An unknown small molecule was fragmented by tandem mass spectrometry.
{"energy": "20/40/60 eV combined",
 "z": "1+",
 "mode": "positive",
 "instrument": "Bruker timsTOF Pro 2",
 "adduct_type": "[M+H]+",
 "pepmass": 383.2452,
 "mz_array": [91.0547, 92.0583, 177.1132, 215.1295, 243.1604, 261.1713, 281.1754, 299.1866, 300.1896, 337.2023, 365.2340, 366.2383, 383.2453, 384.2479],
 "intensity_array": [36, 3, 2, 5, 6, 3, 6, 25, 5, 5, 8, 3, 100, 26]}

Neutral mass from [M+H]+: 383.2452 - 1.0073 = 382.2379 Da.
Mass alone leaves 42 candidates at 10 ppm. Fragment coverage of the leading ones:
C20H35N2O3P -1.6 ppm, 75%
C21H35ClN2O2 -2.0 ppm, 75%
C22H30N4O2 +2.7 ppm, 77%
C21H34O6 +6.2 ppm, 78%
C15H27FN10O +6.8 ppm, 77%
On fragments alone C22H30N4O2 and C21H34O6 are a draw. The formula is C22H30N4O2 (+2.7 ppm, RDBE 10).
With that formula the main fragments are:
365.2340 C22H29N4O+, loss of water (H2O)
337.2023 C20H25N4O+, loss of C2H6O
299.1866 C17H23N4O+, loss of C5H8O
281.1754 C17H21N4+, loss of C5H10O2
243.1604 C14H19N4+, loss of C8H12O2
215.1295 C12H15N4+, loss of C10H16O2
91.0547 C7H7+, loss of C15H24N4O2; benzyl/tropylium
We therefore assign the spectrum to OCC1CCCCN1c1cc(N(Cc2ccccc2)CC2(CO)CC2)ncn1, a compound of formula C22H30N4O2.
